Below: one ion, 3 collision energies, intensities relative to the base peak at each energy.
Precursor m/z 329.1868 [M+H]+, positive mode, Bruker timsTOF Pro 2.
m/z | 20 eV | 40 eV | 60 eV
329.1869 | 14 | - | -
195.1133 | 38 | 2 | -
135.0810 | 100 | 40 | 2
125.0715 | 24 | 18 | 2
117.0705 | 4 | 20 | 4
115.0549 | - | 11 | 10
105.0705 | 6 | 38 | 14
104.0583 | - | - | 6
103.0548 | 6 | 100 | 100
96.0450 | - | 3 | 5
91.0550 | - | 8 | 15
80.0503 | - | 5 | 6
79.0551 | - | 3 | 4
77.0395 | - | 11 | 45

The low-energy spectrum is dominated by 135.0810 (C9H11O+), the high-energy spectrum by 103.0548 (C8H7+).
Assign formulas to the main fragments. 195.1133 C10H15N2O2+, 135.0810 C9H11O+, 125.0715 C6H9N2O+, 117.0705 C9H9+, 115.0549 C9H7+, 105.0705 C8H9+, 103.0548 C8H7+, 91.0550 C7H7+. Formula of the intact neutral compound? C19H24N2O3. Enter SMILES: COCC(NCc1ccnc(OC2CCOC2)c1)c1ccccc1.
